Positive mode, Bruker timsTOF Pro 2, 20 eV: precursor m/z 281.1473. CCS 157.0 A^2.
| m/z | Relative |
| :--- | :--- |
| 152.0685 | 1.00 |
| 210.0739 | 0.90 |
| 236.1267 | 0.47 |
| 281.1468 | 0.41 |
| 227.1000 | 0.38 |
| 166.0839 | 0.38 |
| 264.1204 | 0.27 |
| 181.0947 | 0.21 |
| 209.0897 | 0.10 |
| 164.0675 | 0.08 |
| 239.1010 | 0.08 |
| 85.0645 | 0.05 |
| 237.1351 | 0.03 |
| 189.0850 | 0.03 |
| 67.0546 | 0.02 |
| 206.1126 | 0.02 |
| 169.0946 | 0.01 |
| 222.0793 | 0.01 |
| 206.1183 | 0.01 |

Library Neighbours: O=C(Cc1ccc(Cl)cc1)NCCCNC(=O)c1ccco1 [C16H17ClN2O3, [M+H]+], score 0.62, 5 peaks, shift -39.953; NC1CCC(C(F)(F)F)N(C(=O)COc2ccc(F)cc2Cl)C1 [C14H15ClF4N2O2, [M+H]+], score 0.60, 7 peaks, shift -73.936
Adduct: [M+H]+
Formula: C12H19F3N2O2
Groups: amide, primary amine, piperidine, trifluoromethyl
Smiles: NC1CCC(C(F)(F)F)N(C(=O)COCC2CC2)C1
